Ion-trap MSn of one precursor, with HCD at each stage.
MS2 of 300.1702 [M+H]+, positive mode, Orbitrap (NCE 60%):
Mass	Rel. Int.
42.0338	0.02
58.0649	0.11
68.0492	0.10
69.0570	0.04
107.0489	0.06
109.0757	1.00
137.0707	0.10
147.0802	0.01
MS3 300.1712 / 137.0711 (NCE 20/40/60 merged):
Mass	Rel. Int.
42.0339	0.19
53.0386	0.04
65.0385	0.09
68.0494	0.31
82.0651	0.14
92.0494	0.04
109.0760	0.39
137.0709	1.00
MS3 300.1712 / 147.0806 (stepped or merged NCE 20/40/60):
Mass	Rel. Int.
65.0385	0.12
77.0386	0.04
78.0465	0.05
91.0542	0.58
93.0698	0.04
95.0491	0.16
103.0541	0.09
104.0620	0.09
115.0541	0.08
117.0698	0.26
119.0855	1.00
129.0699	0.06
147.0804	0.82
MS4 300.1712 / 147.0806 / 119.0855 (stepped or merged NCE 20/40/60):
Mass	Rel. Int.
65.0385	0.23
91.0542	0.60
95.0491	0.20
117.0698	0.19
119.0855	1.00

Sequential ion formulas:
C17H22N3O2+, minus C10H13NO gives C7H9N2O+
C17H22N3O2+, minus C7H11N3O gives C10H11O+, minus CO gives C9H11+
Q: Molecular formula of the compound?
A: C17H21N3O2
Q: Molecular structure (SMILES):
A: Cc1n[nH]c(C)c1CC(=O)N1Cc2ccccc2OC(C)C1
